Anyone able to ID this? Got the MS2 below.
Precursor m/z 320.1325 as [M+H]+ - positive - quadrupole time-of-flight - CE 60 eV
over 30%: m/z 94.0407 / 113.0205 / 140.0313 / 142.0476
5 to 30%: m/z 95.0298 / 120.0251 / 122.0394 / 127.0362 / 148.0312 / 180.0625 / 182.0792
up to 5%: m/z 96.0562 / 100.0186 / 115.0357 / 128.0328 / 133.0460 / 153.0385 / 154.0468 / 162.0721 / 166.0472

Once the [M+H]+ adduct is accounted for, M = 320.1325 - 1.0073 = 319.1252 Da.
The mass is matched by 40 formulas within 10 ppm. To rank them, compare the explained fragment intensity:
C15H15F2N5O +2.4 ppm, 99%
C12H16F3N5O2 -1.2 ppm, 94%
C10H18FN7O2S +8.0 ppm, 94%
C12H19F2N5OS -8.2 ppm, 94%
Since C15H15F2N5O explains more fragment intensity than any rival, it was chosen (+2.4 ppm, RDBE 10).
Peak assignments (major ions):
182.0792 C10H10F2N+, loss of C5H6N4O
142.0476 C7H6F2N+, loss of C8H10N4O
140.0313 C7H4F2N+, loss of C8H12N4O
127.0362 C7H5F2+, loss of C8H11N5O
113.0205 C6H3F2+, loss of C9H13N5O
Taken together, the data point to Nc1nccnc1C(=O)NC1CCN(c2ccc(F)cc2F)C1 (C15H15F2N5O).
